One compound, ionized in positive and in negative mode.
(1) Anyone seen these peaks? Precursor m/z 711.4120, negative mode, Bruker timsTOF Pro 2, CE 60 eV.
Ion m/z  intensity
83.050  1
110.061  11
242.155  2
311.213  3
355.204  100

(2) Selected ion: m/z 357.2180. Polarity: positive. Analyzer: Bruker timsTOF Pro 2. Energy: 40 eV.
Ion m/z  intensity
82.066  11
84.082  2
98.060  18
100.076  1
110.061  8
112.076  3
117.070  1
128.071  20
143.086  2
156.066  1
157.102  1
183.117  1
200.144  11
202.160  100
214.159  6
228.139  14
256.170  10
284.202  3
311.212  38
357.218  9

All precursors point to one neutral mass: 356.2096 from 711.4120 as [2M-H]-; 356.2107 from 357.2180 as [M+H]+.
What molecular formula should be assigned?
C21H28N2O3
Major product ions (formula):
from the [2M-H]- precursor, 355.204 C21H27N2O3-; 110.061 C6H8NO-
Connectivity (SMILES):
O=C(O)C1CCC(C(=O)N2CCC3(CCc4ccccc4C3)CC2)CN1
